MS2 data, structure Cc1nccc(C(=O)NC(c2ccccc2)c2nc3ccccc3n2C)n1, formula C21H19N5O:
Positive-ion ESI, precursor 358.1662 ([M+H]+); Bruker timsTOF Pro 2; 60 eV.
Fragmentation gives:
221.108(81),
220.100(87),
219.092(17),
206.084(97),
205.077(69),
180.081(100),
179.074(25),
93.045(18)
